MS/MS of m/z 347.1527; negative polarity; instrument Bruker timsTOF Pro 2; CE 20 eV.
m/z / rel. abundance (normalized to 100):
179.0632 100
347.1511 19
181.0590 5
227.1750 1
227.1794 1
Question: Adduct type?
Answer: [M-H]-
Question: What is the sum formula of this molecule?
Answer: C19H25ClN2O2
Question: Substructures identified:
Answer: amide, lactam, benzene ring, aryl chloride
Question: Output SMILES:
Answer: CC1CC(C(=O)NCC2CCN(C)C(=O)C2)(c2cccc(Cl)c2)C1
